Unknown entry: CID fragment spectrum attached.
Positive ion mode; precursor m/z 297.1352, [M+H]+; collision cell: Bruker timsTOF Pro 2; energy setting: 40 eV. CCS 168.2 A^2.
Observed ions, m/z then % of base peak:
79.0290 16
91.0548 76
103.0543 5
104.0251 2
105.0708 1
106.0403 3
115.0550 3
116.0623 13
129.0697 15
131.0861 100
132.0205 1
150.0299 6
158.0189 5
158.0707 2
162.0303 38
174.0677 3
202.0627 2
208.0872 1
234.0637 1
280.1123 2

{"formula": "C16H16N4O2", "smiles": "NC(=O)c1nccnc1C(=O)N1CCC(c2ccccc2)C1"}
